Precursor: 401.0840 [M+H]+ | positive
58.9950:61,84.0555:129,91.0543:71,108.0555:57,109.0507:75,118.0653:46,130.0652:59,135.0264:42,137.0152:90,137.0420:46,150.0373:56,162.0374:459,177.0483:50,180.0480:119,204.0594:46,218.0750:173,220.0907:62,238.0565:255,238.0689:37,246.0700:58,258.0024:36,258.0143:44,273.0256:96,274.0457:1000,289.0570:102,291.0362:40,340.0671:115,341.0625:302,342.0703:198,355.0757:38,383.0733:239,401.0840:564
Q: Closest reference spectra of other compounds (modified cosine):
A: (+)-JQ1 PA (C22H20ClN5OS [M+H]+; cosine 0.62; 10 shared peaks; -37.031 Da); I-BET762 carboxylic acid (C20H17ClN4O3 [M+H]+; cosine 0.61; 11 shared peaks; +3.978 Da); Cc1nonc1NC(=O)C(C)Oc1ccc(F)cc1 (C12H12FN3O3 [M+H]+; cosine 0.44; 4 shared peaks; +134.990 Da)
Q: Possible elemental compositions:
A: C19H17ClN4O2S (+1.6 ppm), C16H15ClF6N2O (-2.5 ppm), C11H22ClFO12 (-4.1 ppm); 120 CHNOPSFCl formulas within 5 ppm
Q: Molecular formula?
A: C19H17ClN4O2S
Q: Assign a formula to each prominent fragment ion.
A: 383.0733 C19H16ClN4OS+, 341.0625 C17H14ClN4S+, 274.0457 C15H13ClNS+, 218.0750 C11H12N3S+, 162.0374 C9H8NS+
Q: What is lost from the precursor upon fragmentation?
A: H2O (water) to 383.0733, C2H4O2 (acetic acid) to 341.0625
Q: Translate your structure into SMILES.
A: Cc1sc2c(c1C)C(c1ccc(Cl)cc1)=NC(CC(=O)O)c1nnc(C)n1-2
Q: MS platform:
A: Orbitrap ID-X, MSn scans merged into one pseudo-MS2
Q: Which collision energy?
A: stepped or merged NCE 20/30/40/60
